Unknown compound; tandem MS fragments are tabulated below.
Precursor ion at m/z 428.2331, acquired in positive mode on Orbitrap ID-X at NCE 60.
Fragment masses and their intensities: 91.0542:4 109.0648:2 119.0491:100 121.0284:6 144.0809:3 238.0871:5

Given [M+H]+, one obtains M = 428.2331 - 1.0073 = 427.2258 Da.
Candidates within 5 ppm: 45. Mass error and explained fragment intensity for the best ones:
C27H29N3O2 -0.4 ppm, 100%
C18H31FN7O2P -0.6 ppm, 100%
C24H30FN3O3 -3.0 ppm, 100%
C25H34NO3P -4.2 ppm, 100%
Rather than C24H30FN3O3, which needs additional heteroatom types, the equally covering C27H29N3O2 is selected (-0.4 ppm, RDBE 15).
Here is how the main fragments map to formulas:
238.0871 C15H12NO2+, loss of C12H18N2
119.0491 C8H7O+, loss of C19H23N3O
91.0542 C7H7+, loss of C20H23N3O2; benzyl/tropylium
Likely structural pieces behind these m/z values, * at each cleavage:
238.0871 *C(=O)c1ccc(NC(=O)c2ccccc2C)cc1
119.0491 *C(=O)c1ccccc1C
91.0542 *c1ccccc1C
Confirmed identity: Mozavaptan, C27H29N3O2, Cc1ccccc1C(=O)Nc1ccc(C(=O)N2CCCC(N(C)C)c3ccccc32)cc1
What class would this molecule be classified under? Benzene and substituted derivatives / Anilides
